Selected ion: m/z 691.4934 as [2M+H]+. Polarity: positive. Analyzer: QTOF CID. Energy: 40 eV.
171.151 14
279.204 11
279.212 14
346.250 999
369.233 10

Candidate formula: C20H31N3O2. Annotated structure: CC1CN(C(=O)C2CCC(n3cccc3)CC2)CC1N1CCOCC1. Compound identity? 4-{4-methyl-1-[4-(1H-pyrrol-1-yl)cyclohexanecarbonyl]pyrrolidin-3-yl}morpholine.
